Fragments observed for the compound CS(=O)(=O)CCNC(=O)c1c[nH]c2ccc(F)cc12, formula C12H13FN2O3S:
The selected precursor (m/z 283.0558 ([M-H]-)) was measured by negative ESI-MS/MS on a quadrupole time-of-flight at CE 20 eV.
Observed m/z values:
78.986:16 134.041:15 159.036:3 173.052:6 177.047:66 203.062:96 283.056:100
CCS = 160.6
